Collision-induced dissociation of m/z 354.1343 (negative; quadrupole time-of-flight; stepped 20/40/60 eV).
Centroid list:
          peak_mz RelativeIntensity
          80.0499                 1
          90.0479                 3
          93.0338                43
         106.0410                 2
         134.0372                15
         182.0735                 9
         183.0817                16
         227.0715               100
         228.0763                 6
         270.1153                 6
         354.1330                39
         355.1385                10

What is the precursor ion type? [M-H]-
What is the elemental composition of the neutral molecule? C20H21NO5
Deduced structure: O=C(O)CC1CN(C(=O)c2ccc(COc3ccccc3)cc2)CCO1
Give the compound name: 2-{4-[4-(phenoxymethyl)benzoyl]morpholin-2-yl}acetic acid
